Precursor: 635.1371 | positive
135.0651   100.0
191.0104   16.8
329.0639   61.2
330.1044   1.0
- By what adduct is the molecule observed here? [2M+Na]+
- Which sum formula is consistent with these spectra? C11H11ClN8O
- What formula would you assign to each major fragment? 329.0639 C11H11ClN8NaO+; 135.0651 C4H8N4Na+
- What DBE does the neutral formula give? 10
- What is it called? 1-{7-chloro-[1,2,4]triazolo[1,5-a]pyridin-2-yl}-3-[(4-methyl-4H-1,2,4-triazol-3-yl)methyl]urea
- Suggested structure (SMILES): Cn1cnnc1CNC(=O)Nc1nc2cc(Cl)ccn2n1
- MS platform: Bruker timsTOF Pro 2
- Energy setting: 40 eV
- CCS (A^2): 256.2
